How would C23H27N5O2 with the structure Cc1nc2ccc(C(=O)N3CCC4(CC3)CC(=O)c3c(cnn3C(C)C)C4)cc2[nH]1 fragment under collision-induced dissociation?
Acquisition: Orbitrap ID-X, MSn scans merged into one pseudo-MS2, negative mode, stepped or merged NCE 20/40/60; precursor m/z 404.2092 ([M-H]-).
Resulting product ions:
strong (>30%): 404.207 [C23H26N5O2-]
medium (5-30%): 362.161 [C20H20N5O2-] 334.155 306.160 131.061 [C8H7N2-] 186.067 [C10H8N3O-] 130.053 [C8H6N2-]
weak (<5%): 204.114 [C11H14N3O-] 41.998 [CNO-] 147.056 [C8H7N2O-] 254.129 [C15H16N3O-] 115.030 [C7H3N2-]
